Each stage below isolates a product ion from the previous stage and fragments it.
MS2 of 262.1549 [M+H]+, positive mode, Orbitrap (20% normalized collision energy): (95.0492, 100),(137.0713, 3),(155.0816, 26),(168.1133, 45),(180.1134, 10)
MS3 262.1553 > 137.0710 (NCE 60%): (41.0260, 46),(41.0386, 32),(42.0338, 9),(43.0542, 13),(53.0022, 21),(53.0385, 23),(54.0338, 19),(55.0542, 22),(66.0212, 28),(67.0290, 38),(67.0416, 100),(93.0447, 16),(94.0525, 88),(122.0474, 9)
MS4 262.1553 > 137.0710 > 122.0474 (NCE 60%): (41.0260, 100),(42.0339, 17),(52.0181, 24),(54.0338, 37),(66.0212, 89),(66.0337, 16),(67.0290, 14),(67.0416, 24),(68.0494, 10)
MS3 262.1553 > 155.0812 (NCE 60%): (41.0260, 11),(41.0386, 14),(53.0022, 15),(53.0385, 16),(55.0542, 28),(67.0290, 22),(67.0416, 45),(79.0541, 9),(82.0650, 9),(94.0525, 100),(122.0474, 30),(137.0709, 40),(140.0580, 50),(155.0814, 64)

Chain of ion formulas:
C14H20N3O2+ -(C7H11NO)-> C7H9N2O+ -(CH3)-> C6H6N2O+
{"formula": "C14H19N3O2", "smiles": "Cc1ccc(CN(C)C(=O)c2cc(C(C)C)[nH]n2)o1"}
